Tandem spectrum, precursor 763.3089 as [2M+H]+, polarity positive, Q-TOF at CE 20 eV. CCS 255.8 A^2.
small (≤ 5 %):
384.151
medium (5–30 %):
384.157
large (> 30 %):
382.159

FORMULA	C21H23N3O2S
